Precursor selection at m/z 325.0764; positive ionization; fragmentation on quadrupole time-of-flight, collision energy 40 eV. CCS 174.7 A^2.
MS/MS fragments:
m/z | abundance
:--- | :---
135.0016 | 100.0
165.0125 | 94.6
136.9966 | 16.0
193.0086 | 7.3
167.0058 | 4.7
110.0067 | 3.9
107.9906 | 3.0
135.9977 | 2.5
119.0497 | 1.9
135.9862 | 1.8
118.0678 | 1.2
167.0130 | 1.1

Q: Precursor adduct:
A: [M+H]+
Q: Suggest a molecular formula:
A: C16H12N4O2S
Q: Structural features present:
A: benzene ring; thiophene; pyrimidine
Q: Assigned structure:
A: Cc1ccc(-c2noc(Cn3cnc4sccc4c3=O)n2)cc1
